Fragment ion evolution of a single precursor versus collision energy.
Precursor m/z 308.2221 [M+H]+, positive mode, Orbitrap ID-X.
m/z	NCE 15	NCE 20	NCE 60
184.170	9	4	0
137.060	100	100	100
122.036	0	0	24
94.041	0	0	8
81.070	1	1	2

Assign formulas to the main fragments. 137.060 C8H9O2+, 122.036 C7H6O2+. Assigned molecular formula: C18H29NO3. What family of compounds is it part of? Phenols / Methoxyphenols. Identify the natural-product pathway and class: Alkaloids > Pseudoalkaloids > Capsaicins and Capsaicinoids. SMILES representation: COc1cc(CNC(=O)CCCCCCC(C)C)ccc1O. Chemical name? Dihydrocapsaicin.
